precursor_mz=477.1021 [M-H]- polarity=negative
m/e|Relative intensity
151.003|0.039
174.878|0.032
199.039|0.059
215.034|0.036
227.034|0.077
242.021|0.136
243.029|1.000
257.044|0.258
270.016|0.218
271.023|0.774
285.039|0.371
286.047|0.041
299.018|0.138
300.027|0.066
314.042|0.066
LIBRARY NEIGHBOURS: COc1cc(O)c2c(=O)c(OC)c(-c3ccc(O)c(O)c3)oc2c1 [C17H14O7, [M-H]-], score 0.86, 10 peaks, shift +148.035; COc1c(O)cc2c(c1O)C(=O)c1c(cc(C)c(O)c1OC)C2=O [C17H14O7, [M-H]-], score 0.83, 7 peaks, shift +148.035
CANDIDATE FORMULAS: C14H23ClN10O3S2 (+1.9 ppm), C21H23ClN4O5S (+3.4 ppm), C22H22O12 (-3.7 ppm); 218 CHNOPSFCl formulas within 5 ppm
FORMULA: C22H22O12
PRECURSOR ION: C22H21O12-
FRAGMENTS: 314.042 C16H10O7-; 300.027 C15H8O7-; 299.018 C15H7O7-; 286.047 C15H10O6-; 285.039 C15H9O6-; 271.023 C14H7O6-; 270.016 C14H6O6-; 257.044 C14H9O5-
DIAGNOSTIC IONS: 151.003 = flavonoid A-ring RDA ion (1,3A-)
NP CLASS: Shikimates and Phenylpropanoids; Flavonoids; Flavonols
SMILES: COc1cc(-c2oc3cc(O)cc(O)c3c(=O)c2OC2OC(CO)C(O)C(O)C2O)ccc1O
NAME: Isorhamnetin 3-galactoside
REPORTED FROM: Ginkgo biloba, Brassica rapa and 66 more
INSTRUMENT: Orbitrap ID-X
COLLISION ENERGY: NCE 60
